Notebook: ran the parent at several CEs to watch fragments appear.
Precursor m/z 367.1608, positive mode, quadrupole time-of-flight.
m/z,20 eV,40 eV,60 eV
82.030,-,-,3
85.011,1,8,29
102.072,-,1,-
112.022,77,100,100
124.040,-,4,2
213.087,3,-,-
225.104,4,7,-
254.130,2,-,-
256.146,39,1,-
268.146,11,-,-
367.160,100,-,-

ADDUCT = [M+H]+
FORMULA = C17H23FN4O2S
SMILES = Cc1ncsc1CN1CC(F)CC1CN(C)C(=O)c1c(C)noc1C
